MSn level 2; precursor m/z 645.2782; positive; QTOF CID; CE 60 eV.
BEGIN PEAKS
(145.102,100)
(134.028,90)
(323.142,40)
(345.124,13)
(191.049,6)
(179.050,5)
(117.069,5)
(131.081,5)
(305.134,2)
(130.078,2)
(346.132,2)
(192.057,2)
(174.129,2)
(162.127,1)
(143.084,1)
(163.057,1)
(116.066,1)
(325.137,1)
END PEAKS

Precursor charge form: [2M+H]+. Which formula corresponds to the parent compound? C16H22N2O3S. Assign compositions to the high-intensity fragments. 323.142 C16H23N2O3S+, 145.102 C11H13+, 134.028 C4H8NO2S+. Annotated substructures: amide, sulfonamide, benzene ring, pyrrolidine. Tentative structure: C1(c2cccc(C)c2)CCCN1C(=O)CN1CCCS1(=O)=O.
